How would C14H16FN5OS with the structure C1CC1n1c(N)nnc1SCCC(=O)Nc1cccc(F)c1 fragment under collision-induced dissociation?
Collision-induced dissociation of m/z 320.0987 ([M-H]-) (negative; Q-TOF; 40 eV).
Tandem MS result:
0-5%: 115.009 [C2H3N4S-]
5-30%: 81.046, 113.018, 123.068 [C5H7N4-]
30-100%: 72.987, 114.001, 155.040 [C5H7N4S-]
